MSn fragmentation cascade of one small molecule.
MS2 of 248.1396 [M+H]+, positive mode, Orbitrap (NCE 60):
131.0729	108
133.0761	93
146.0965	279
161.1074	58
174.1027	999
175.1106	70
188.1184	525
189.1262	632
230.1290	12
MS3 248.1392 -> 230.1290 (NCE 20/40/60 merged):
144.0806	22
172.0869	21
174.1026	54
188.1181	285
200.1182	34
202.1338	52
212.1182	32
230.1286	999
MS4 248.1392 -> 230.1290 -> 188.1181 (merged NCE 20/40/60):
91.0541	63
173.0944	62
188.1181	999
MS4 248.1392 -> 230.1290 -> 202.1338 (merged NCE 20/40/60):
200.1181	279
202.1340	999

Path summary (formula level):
C13H18N3O2+ -(H2O)-> C13H16N3O+ -(C2H2O)-> C11H14N3+
C13H18N3O2+ -(H2O)-> C13H16N3O+ -(CO)-> C12H16N3+
1. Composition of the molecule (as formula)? C13H17N3O2
2. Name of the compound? 3-{tetramethyl-1H-pyrazolo[3,4-b]pyridin-5-yl}propanoic acid
3. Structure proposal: Cc1nc2c(c(C)nn2C)c(C)c1CCC(=O)O
